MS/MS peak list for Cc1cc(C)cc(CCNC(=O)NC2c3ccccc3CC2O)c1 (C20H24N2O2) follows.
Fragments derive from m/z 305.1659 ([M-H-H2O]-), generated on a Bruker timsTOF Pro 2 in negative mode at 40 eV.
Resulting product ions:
77.039	6	C6H5-
128.049	24	C9H6N-
130.065	100	C9H8N-
Collision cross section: 184.3
